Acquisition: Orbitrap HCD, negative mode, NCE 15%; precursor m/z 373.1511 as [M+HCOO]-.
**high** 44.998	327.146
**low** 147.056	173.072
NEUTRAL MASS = 328.1535
FORMULA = C17H20N4O3
FRAGMENTS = 327.146 C17H19N4O3-, 147.056 C8H7N2O-
SMILES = C(=O)(C1CC1)N1CCN(C(=O)C2CC(=O)Nc3ncccc32)CC1
